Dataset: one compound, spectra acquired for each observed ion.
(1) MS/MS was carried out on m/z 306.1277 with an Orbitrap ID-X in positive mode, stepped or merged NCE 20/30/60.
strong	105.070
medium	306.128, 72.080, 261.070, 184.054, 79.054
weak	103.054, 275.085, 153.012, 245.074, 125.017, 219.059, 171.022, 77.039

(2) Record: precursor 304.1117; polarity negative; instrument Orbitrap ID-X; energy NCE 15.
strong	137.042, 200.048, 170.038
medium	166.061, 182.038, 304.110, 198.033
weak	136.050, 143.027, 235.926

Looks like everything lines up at 305.1204 from 306.1277 as [M+H]+; 305.1190 from 304.1117 as [M-H]- neutral.
Formula: C15H19N3O2S. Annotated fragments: from the [M+H]+ precursor, 261.070 C13H13N2O2S+; 184.054 C7H10N3OS+; 105.070 C8H9+; 103.054 C8H7+; 79.054 C6H7+. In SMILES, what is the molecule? CNC(=O)Cn1c(CO)cnc1SCc1ccccc1C.
